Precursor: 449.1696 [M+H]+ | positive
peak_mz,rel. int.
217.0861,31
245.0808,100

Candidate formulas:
C16H34FN2O5PS2 (-1.7 ppm), C25H24N2O6 (-2.5 ppm), C21H25F5N2OS (+3.5 ppm), C10H25F5N8O4S (-3.7 ppm); 122 CHNOPSFCl formulas within 5 ppm
Give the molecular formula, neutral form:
C25H24N2O6
Sum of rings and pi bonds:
15
Any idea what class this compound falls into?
Carboxylic acids and derivatives
Which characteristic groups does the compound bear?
carboxylic acid, amide, methoxy, benzene ring, indole
Suggested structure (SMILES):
c1(CC(NC(=O)Cc2c(C)c3c(OC)cc(C)cc3oc2=O)C(=O)O)c[nH]c2ccccc12
What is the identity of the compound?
EiM07-29535
Which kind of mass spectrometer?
Orbitrap ID-X
Which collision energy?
NCE 20%
